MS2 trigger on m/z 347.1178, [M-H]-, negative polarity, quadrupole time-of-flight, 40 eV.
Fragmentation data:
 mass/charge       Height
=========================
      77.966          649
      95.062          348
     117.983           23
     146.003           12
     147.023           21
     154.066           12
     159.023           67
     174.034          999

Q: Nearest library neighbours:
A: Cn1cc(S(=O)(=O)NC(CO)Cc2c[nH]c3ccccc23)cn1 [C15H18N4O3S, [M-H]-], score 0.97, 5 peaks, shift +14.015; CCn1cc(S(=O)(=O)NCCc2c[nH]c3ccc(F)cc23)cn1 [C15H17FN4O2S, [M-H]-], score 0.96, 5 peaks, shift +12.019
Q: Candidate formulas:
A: C15H22ClFN2O4 (-0.4 ppm), C16H20N4O3S (-1.5 ppm), C15H28Cl2F2S (-1.7 ppm), C11H20F4N4O2S (+2.2 ppm), C10H22F2N4O5S (-8.1 ppm); 90 CHNOPSFCl formulas within 10 ppm
Q: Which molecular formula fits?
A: C16H20N4O3S
Q: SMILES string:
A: CCn1cc(S(=O)(=O)NC(CO)Cc2c[nH]c3ccccc23)cn1
